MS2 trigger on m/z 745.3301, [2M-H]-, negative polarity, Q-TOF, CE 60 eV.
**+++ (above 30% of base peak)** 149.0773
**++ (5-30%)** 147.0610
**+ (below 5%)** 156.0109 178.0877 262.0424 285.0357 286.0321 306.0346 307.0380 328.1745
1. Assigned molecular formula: C21H24FNO4
2. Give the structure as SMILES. COc1cc(OC)cc(C(C(=O)O)N2CCc3ccc(F)cc3C(C)C2)c1
3. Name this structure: 2-(3,5-dimethoxyphenyl)-2-(8-fluoro-1-methyl-2,3,4,5-tetrahydro-1H-3-benzazepin-3-yl)acetic acid
